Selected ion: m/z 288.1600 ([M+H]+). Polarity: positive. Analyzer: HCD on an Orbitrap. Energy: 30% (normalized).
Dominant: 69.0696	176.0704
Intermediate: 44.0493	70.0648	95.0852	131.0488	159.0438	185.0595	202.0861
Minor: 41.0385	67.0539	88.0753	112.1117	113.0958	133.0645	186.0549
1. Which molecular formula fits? C17H21NO3
2. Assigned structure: c12ccccc1c(CC(=O)NC1CC(C)OC(C)C1)co2
